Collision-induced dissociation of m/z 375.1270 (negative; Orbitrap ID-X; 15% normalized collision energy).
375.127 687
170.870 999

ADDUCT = [M+Cl]-
FORMULA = C20H21FN2O2
